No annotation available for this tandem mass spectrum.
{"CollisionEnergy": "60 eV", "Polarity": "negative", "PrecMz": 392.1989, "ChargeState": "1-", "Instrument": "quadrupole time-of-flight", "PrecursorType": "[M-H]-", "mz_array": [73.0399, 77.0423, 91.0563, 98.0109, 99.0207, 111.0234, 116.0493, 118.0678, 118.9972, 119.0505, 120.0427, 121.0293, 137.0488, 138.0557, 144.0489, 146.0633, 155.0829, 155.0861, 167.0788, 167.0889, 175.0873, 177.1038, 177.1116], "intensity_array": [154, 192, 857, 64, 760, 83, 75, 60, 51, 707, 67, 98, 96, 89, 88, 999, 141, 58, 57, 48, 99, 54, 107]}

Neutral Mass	393.2052
Formula	C23H27N3O3
Groups	amide, benzene ring, pyrrolidine
Smiles	CC1(C(=O)NCC(=O)NCCc2ccccc2)CCCN1C(=O)c1ccccc1
